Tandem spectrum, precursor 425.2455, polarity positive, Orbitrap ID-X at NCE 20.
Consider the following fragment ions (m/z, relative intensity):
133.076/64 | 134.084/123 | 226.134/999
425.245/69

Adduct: [M+H]+
Formula: C26H28N6
Rdbe: 16
Class: 2-pyridylmethylamines
Name: TPEN
Smiles: c1ccc(CN(CCN(Cc2ccccn2)Cc2ccccn2)Cc2ccccn2)nc1
